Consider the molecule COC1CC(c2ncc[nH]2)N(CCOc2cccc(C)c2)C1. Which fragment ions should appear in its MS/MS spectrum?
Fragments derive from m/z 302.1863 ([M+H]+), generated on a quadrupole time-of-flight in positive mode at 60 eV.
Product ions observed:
<mzs>68.0500 77.0396 78.0343 80.0499 91.0546 92.0502 93.0577 94.0658 96.0812 107.0861 115.0549 135.0810</mzs>
<intensities>7 8 18 10 54 6 23 100 29 7 12 6</intensities>
Collision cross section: 173.9
